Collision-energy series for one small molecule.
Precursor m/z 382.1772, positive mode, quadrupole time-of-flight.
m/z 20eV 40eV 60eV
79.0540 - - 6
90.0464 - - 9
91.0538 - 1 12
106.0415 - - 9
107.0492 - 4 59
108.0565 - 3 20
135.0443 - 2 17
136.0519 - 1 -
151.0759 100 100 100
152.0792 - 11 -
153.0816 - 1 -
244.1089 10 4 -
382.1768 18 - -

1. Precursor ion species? [M+H]+
2. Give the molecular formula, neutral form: C21H23N3O4
3. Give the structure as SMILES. CCOc1ccc(-n2ccnc(NCc3ccc(OC)c(OC)c3)c2=O)cc1
